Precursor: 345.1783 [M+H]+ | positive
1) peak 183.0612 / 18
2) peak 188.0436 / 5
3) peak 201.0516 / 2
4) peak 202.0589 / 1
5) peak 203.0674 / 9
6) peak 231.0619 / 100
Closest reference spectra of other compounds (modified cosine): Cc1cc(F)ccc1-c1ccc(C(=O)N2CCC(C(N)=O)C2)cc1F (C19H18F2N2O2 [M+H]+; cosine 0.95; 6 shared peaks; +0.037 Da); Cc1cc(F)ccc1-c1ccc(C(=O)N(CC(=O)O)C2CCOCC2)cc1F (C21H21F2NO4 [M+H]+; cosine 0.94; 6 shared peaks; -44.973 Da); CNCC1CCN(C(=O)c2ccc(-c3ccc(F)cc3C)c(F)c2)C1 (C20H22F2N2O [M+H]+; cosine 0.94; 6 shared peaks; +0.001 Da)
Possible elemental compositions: C10H23F3N8S (-2.4 ppm), C20H22F2N2O (+2.9 ppm), C14H24F4N2O3 (-3.7 ppm), C11H28N4O6S (-5.6 ppm), C15H22F6N2 (+6.7 ppm); 47 CHNOPSFCl formulas within 10 ppm
Which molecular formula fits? C20H22F2N2O
Going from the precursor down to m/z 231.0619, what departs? C6H14N2
Sum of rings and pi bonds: 10
Functional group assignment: amide, primary amine, benzene ring, piperidine, aryl fluoride
Structure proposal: C1(C)CC(N)CCN1C(=O)c1ccc(-c2ccc(F)cc2C)c(F)c1
Give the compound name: 1-{2,4'-difluoro-2'-methyl-[1,1'-biphenyl]-4-carbonyl}-2-methylpiperidin-4-amine
MS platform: Bruker timsTOF Pro 2
Which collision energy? 40 eV
CCS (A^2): 187.1
